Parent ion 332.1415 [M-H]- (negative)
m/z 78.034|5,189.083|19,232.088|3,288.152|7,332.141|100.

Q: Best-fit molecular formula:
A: C17H20FN3O3
Q: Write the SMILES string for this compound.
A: CCc1c(C(=O)NCC(C)CC(=O)O)cnn1-c1ccc(F)cc1
Q: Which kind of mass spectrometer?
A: Orbitrap ID-X
Q: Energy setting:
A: 20% (normalized)
